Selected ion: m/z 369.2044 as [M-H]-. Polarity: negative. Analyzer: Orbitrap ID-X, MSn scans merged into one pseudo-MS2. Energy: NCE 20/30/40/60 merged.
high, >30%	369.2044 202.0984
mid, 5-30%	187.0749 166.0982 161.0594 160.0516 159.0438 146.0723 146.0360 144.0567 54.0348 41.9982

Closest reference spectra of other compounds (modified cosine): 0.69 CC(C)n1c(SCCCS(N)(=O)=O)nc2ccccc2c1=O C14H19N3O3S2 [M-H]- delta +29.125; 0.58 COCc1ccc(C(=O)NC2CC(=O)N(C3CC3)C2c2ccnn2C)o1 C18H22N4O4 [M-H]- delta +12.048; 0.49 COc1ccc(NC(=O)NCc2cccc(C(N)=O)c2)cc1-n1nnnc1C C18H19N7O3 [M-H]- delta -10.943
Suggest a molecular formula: C19H26N6O2
SMILES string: Cc1nn(C)c(C)c1CC(=O)NC1CC(=O)N(C2CC2)C1c1ccnn1C
